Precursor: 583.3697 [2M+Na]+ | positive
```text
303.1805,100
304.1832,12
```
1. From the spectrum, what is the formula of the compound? C14H24N4O2
2. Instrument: Bruker timsTOF Pro 2
3. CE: stepped 20/40/60 eV
4. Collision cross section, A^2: 221.4
